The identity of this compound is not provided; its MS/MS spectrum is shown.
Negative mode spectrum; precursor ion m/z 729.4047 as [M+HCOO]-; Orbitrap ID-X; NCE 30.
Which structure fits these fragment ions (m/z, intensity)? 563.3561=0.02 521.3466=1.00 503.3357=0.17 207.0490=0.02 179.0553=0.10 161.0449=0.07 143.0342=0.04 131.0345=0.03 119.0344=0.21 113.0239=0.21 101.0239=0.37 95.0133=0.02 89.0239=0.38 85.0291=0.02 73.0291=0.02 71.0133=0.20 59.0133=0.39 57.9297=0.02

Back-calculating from [M+HCOO]-, 729.4047 - 44.9982 yields a neutral mass of 684.4065 Da.
A 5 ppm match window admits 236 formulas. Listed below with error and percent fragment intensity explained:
C30H56ClF3N8O4 0.0 ppm, 99%
C33H60N6O5S2 -0.2 ppm, 99%
C38H54F2N4O5 +0.4 ppm, 99%
C40H60O7S +0.8 ppm, 99%
C36H60O12 -2.9 ppm, 99%
Equal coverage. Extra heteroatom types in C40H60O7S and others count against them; C36H60O12 stands (-2.9 ppm, RDBE 7).
Main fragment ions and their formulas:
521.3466 C30H49O7-, loss of C7H12O7
503.3357 C30H47O6-, loss of C7H14O8
179.0553 C6H11O6-, loss of C31H50O8
119.0344 C4H7O4-, loss of C33H54O10
113.0239 C5H5O3-, loss of C32H56O11; hexuronic-acid or hexose ring fragment
101.0239 C4H5O3-, loss of C33H56O11
89.0239 C3H5O3-, loss of C34H56O11
71.0133 C3H3O2-, loss of C34H58O12
59.0133 C2H3O2-, loss of C35H58O12; acetate or sugar cross-ring ion
Which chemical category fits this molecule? Terpene glycosides
Match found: C36H60O12 / C1(O)CC(O)C(C)(C(=O)OC2OC(CO)C(O)C(O)C2O)C2CCC3C4(C)CCC(C(C)CC(O)C(O)C(C)(C)O)C4(C)CCC34CC124
